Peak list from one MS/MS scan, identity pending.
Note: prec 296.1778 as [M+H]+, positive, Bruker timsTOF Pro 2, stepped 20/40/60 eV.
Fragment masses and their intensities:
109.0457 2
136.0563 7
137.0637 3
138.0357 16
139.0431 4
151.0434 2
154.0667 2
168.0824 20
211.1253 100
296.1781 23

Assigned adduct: [M+H]+. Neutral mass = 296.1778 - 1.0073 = 295.1705 Da.
Note: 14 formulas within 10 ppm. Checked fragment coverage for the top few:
C15H22FN3O2 +3.1 ppm, 100%
C18H21N3O +7.0 ppm, 92%
C8H19F2N9O +8.3 ppm, 83%
C10H25N5O3S +9.2 ppm, 88%
Result: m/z 136.0563 explained (C8H7FN+, C15H22FN3O2); not explained (C18H21N3O).
Fragment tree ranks C15H22FN3O2 first (+3.1 ppm, RDBE 6).
Major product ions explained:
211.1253 C11H16FN2O+, loss of C4H7NO
168.0824 C9H11FNO+, loss of C6H12N2O
139.0431 C7H6FNO+, loss of C8H17N2O
138.0357 C7H5FNO+, loss of C8H18N2O
136.0563 C8H7FN+, loss of C7H16N2O2
Product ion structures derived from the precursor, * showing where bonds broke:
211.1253 *N1CCN(c2ccc(F)cc2OC)CC1
139.0431 *N(*)c1ccc(F)cc1OC
138.0357 *N(*)c1ccc(F)cc1OC
Our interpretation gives (2S)-2-amino-1-[4-(4-fluoro-2-methoxyphenyl)piperazin-1-yl]butan-1-one (C15H22FN3O2): CCC(N)C(=O)N1CCN(c2ccc(F)cc2OC)CC1
